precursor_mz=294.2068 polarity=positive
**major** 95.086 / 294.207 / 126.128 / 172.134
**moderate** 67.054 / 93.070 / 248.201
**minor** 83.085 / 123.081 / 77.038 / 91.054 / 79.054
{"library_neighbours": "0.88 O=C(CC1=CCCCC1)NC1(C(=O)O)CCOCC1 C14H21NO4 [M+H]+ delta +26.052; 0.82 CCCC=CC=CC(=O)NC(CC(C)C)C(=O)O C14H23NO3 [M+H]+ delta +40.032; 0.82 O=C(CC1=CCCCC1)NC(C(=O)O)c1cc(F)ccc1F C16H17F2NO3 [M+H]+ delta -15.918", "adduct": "[M+H]+", "candidate_formulas": "C10H27N7OS (-0.9 ppm), C17H27NO3 (+1.5 ppm), C15H29F2NS (+2.2 ppm), C11H28N5O2P (+5.0 ppm), C15H24FN5 (-7.0 ppm); 9 CHNOPSFCl formulas within 10 ppm", "formula": "C17H27NO3", "smiles": "O=C(NC(CC1CCCCC1)C(=O)O)C1CCC2CC2C1", "instrument": "Bruker timsTOF Pro 2", "collision_energy": "20/40/60 eV combined", "ccs": "173.6"}
